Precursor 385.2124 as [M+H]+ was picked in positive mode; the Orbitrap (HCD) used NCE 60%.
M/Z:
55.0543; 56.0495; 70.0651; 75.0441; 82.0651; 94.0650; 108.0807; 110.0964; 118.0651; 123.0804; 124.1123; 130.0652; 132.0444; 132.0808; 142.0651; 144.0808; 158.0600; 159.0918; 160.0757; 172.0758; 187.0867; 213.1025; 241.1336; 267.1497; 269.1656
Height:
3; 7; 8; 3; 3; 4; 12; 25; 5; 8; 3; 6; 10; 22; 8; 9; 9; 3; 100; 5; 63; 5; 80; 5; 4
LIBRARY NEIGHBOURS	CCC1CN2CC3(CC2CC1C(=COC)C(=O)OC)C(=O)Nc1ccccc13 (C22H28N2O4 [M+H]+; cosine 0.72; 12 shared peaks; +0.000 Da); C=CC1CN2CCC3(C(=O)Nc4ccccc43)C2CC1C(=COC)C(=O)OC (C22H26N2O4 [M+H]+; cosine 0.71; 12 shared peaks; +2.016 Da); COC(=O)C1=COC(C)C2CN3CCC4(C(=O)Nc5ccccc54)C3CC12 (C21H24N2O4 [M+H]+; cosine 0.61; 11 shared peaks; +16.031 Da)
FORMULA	C22H28N2O4
FRAGMENTS	241.1336 C15H17N2O+; 187.0867 C11H11N2O+; 160.0757 C10H10NO+
SMILES	C1(=O)Nc2ccccc2C12CCN1CC(CC)C(C(=COC)C(=O)OC)CC12
